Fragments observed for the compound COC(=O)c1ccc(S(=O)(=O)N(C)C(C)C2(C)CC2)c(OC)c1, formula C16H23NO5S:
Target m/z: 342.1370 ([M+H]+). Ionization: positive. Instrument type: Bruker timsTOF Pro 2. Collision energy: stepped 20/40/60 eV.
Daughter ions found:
77.039:13[C6H5+] 91.055:13[C7H7+] 105.034:11[C7H5O+] 119.013:13[C7H3O2+] 135.045:16[C8H7O2+] 181.050:15 229.018:100[C9H9O5S+] 247.029:9 260.059:18[C10H14NO5S+] 272.059:37[C11H14NO5S+] 286.075:22[C12H16NO5S+] 342.138:16[C16H24NO5S+]
CCS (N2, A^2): 269.3
